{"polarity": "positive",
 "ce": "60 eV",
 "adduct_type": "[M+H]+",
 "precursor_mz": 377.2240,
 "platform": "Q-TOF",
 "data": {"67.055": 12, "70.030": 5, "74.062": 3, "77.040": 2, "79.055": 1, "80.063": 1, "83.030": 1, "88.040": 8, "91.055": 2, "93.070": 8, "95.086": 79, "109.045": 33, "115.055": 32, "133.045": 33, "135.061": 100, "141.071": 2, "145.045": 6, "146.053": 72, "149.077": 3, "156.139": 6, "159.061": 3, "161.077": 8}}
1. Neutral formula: C21H29FN2O3
2. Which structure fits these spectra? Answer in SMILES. O=C(NC1CCOC(c2ccc(F)cc2)C1)N1CCOCC2(CCCC2)C1
